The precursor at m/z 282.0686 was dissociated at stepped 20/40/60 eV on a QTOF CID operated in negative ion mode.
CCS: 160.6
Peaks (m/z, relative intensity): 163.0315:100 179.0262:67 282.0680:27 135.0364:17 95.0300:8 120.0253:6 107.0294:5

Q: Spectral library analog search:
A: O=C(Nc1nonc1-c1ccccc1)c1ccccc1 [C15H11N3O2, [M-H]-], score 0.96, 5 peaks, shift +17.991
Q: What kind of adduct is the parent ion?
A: [M-H]-
Q: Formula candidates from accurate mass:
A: C7H12ClF2N7O (-0.4 ppm), C15H10FN3O2 (+0.6 ppm), C8H7F2N9O (+6.1 ppm), C8H15F2N5S2 (+7.7 ppm); 34 CHNOPSFCl formulas within 10 ppm
Q: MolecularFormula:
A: C15H10FN3O2
Q: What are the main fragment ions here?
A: 120.0253 C7H3FN-, 107.0294 C7H4F-, 95.0300 C6H4F-
Q: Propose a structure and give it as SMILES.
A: O=C(Nc1nonc1-c1ccccc1)c1ccc(F)cc1
